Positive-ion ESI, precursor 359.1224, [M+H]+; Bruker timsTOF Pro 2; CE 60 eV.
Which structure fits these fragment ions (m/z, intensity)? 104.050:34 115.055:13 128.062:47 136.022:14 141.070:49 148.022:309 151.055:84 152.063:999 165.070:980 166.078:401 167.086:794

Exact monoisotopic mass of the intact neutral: 358.1140
Ion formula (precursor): C22H19N2OS+
List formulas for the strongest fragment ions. 167.086 C13H11+, 166.078 C13H10+, 165.070 C13H9+, 148.022 C8H6NS+, 104.050 C7H6N+
Fragment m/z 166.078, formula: C13H10+
Proposed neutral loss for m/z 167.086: C9H8N2OS
What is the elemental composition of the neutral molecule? C22H18N2OS
Rings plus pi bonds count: 15
Which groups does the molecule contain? amide; benzene ring; thiazole
Common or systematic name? N-[(1,3-benzothiazol-2-yl)methyl]-2,2-diphenylacetamide
In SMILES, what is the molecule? c1ccccc1C(C(=O)NCc1nc2ccccc2s1)c1ccccc1
